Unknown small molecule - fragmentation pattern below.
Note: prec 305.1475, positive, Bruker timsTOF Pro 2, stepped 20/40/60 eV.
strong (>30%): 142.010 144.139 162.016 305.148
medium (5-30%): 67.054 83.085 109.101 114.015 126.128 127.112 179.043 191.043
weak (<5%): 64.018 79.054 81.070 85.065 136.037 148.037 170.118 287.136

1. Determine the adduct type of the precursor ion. [M+H]+
2. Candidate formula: C14H19F3N2O2
3. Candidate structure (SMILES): CCC1(CNC(=O)c2ccc(C(F)(F)F)[nH]2)CCOCC1
